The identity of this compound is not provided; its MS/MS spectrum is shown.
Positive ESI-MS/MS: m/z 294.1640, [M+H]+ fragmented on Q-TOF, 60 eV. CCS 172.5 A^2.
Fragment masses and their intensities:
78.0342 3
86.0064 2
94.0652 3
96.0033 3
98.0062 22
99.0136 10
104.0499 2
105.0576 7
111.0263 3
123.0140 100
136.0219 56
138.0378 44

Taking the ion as [M+H]+, the neutral mass is 294.1640 - 1.0073 = 293.1567 Da.
Formula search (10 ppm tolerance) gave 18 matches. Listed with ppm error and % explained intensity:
C15H23N3OS +1.8 ppm, 100%
C12H24FN3O2S -2.1 ppm, 16%
C13H28NO2PS -3.8 ppm, 16%
C20H20FN -4.3 ppm, 6%
C8H20FN9S +7.1 ppm, 77%
C15H23N3OS accounts for the largest share of fragment intensity and is selected (+1.8 ppm, RDBE 6).
Observed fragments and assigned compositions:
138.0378 C7H8NS+, loss of C8H16N2O
136.0219 C7H6NS+, loss of C8H18N2O
123.0140 C6H5NS+, loss of C9H19N2O
105.0576 C7H7N+, loss of C8H17N2OS
99.0136 C4H5NS+, loss of C11H19N2O
98.0062 C4H4NS+, loss of C11H20N2O
Bond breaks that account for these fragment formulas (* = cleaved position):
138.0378 *C(c1nccs1)C1CC1
136.0219 *C(c1nccs1)C1CC1
99.0136 *C(*)c1nccs1
98.0062 *C(*)c1nccs1
Record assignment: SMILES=CCCC1(CNC(=O)NC(c2nccs2)C2CC2)CC1; formula=C15H23N3OS
